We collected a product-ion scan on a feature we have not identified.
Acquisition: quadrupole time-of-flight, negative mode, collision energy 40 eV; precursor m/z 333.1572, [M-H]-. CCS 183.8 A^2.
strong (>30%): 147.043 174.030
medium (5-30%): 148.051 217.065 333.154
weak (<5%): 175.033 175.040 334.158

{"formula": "C16H22N4O4", "smiles": "COC(=O)CN(CC(=O)Nc1ccc2[nH]c(=O)[nH]c2c1)C(C)(C)C"}
